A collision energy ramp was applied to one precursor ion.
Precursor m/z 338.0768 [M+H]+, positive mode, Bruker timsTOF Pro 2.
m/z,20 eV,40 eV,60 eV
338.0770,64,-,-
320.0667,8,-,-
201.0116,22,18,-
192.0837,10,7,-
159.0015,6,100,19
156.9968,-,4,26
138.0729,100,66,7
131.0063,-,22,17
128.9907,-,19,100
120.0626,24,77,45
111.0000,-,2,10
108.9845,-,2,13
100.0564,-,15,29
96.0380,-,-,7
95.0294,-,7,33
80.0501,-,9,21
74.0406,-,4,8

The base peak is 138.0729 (C5H10F2NO+) when the collision energy is low and 128.9907 (C6H3ClF+) when it is high.
Fragments	201.0116 C9H7ClFO2+; 138.0729 C5H10F2NO+; 131.0063 C6H5ClF+; 128.9907 C6H3ClF+; 120.0626 C5H8F2N+; 111.0000 C6H4Cl+; 108.9845 C6H2Cl+; 100.0564 C5H7FN+
Formula	C14H15ClF3NO3
Smiles	O=C(CCOc1ccc(F)c(Cl)c1)N1CC(F)(F)CC1CO
Name	3-(3-chloro-4-fluorophenoxy)-1-[4,4-difluoro-2-(hydroxymethyl)pyrrolidin-1-yl]propan-1-one
